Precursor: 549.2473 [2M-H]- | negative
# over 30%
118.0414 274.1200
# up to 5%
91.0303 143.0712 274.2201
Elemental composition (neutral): C14H17N3O3. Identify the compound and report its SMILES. N#Cc1ccnc(NCC(C(=O)O)C2CCOCC2)c1. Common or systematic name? 3-[(4-cyanopyridin-2-yl)amino]-2-(oxan-4-yl)propanoic acid. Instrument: Bruker timsTOF Pro 2. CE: 20/40/60 eV combined. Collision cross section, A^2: 228.0.
